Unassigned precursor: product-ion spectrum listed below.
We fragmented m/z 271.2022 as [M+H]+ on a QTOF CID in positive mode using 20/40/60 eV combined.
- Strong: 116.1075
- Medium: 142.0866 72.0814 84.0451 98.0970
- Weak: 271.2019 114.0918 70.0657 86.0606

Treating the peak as [M+H]+ leaves a neutral of 271.2022 - 1.0073 = 270.1949 Da.
My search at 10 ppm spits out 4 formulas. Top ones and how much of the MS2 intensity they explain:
C14H26N2O3 +2.1 ppm, 100%
C12H23FN6 -7.0 ppm, 12%
C7H23FN8O2 +7.9 ppm, 78%
The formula C14H26N2O3 best accounts for the observed fragments, at +2.1 ppm and RDBE 3.
Diagnostic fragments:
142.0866 C7H12NO2+, loss of C7H15NO
116.1075 C6H14NO+, loss of C8H13NO2
98.0970 C6H12N+, loss of C8H15NO3
84.0451 C4H6NO+, loss of C10H21NO2
72.0814 C4H10N+, loss of C10H17NO3
Identification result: 2-methyl-N-[(1s,3s)-3-(propan-2-yloxy)cyclobutyl]-1,4-oxazepane-4-carboxamide (C14H26N2O3) with SMILES CC(C)OC1CC(NC(=O)N2CCCOC(C)C2)C1.
Configuration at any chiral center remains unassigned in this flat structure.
